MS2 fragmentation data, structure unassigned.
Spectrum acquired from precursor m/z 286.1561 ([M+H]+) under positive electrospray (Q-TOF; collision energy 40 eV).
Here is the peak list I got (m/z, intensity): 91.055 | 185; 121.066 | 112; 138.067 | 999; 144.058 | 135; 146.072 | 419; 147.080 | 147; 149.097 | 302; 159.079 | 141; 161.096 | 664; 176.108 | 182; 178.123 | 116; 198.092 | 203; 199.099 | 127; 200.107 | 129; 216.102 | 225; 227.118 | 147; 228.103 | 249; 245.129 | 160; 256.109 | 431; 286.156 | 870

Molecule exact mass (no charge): 285.1477. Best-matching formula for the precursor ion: C16H20N3O2+. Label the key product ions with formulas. 256.109 C14H14N3O2+, 161.096 C11H13O+, 149.097 C10H13O+, 146.072 C8H8N3+, 138.067 C6H8N3O+. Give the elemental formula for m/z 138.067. C6H8N3O+. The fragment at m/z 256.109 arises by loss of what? C2H6. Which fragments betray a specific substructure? 121.066 = methoxybenzyl; 91.055 = benzyl/tropylium. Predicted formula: C16H19N3O2. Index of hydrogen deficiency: 9. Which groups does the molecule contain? phenol; methoxy; aniline nitrogen; benzene ring; pyrimidine. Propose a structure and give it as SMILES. n1c(O)cc(N2CCc3ccc(OC)cc3CC2)nc1C.
